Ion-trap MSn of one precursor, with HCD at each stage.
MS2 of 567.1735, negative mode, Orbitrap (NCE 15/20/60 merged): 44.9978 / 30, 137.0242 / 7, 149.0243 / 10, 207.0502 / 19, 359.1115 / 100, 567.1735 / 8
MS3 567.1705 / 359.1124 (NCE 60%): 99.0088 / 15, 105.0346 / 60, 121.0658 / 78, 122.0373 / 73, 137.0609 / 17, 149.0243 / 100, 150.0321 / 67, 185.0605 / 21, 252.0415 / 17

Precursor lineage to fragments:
C26H31O14-, minus C7H12O7 gives C19H19O7-
What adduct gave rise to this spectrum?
[M+HCOO]-
What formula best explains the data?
C25H30O12
Compound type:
Phenylpropanoids and polyketides > Tannins
What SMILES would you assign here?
COC(=O)c1c(C)cc(OC(=O)c2c(C)cc(OC)cc2OC)cc1OC1OC(CO)C(O)C(O)C1O
